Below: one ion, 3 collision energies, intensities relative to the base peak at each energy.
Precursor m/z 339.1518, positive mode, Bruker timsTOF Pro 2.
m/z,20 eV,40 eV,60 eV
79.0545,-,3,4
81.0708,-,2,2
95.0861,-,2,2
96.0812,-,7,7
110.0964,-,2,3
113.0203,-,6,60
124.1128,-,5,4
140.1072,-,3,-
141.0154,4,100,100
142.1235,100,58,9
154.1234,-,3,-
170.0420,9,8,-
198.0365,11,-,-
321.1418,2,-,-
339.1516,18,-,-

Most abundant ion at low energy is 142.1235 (C8H16NO+); at high energy it is 141.0154 (C7H3F2O+).
Which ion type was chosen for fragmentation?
[M+H]+
Peak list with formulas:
198.0365 C9H6F2NO2+; 142.1235 C8H16NO+; 141.0154 C7H3F2O+; 113.0203 C6H3F2+
Identify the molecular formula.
C17H20F2N2O3
Compound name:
3,5-difluoro-N-(2-{octahydro-1H-pyrano[4,3-b]pyridin-1-yl}-2-oxoethyl)benzamide
What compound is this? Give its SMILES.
O=C(NCC(=O)N1CCCC2COCCC21)c1cc(F)cc(F)c1
